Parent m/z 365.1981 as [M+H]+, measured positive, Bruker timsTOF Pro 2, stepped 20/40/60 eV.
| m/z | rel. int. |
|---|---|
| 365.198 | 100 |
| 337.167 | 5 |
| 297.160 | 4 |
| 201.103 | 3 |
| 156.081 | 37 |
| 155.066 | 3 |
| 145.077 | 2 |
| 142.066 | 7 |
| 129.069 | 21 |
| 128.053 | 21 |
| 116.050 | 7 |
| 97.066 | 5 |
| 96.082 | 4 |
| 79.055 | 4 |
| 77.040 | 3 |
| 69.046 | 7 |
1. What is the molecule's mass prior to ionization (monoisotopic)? 364.1899
2. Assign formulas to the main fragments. 156.081 C11H10N+; 142.066 C10H8N+; 129.069 C10H9+
3. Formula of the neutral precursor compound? C21H24N4O2
4. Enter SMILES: N#Cc1cccc(C2(C(=O)NC3CC(Cn4ccnc4)CC3O)CCC2)c1
